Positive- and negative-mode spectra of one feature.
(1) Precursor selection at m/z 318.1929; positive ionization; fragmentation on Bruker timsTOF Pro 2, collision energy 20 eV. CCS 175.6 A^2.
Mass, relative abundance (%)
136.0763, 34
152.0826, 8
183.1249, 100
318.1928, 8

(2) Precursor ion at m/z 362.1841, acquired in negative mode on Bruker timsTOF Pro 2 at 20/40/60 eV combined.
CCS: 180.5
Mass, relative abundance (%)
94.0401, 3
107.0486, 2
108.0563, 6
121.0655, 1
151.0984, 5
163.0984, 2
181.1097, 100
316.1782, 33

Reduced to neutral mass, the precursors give 317.1856 from 318.1929 as [M+H]+; 317.1859 from 362.1841 as [M+HCOO]-.
- Chemical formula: C16H23N5O2
- Assign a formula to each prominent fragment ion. from the [M+HCOO]- precursor, 316.1782 C16H22N5O2-; 181.1097 C8H13N4O-; 151.0984 C7H11N4-; 108.0563 C5H6N3-; 94.0401 C4H4N3-
- Best-matching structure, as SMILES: CCCc1[nH]ccc1C(=O)N(C)CC1OCCC1c1ncn[nH]1
